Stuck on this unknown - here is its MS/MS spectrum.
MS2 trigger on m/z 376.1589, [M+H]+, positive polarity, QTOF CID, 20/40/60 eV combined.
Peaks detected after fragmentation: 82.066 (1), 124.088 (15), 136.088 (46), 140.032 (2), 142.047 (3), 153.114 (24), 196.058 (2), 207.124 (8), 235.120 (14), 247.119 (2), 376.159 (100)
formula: C18H19F2N5O2
smiles: O=C(NCc1nnc2n1CCCC2)C1CC(=O)N(c2ccc(F)cc2F)C1
